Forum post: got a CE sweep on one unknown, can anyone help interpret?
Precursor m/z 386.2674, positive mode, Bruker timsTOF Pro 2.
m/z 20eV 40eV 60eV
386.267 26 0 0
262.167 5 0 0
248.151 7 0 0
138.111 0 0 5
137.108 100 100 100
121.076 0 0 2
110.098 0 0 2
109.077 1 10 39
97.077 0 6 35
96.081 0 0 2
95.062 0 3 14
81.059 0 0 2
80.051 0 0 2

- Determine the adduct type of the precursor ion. [M+H]+
- Annotate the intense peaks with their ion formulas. 137.108 C8H13N2+; 109.077 C6H9N2+; 97.077 C5H9N2+; 95.062 C5H7N2+
- Molecular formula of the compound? C20H31N7O
- Candidate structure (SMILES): Cc1nc(C(=O)N(C)Cc2cn(C)nc2C(C)C)nc(N2CCC(N)C2)c1C
